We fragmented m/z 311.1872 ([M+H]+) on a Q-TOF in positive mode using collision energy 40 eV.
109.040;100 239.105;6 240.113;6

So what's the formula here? C18H22N4O. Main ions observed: 240.113 C14H14N3O+, 239.105 C14H13N3O+, 109.040 C5H5N2O+. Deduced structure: Cn1cc(C(=O)N2CCc3c(CN4CCCC4)cccc32)cn1.
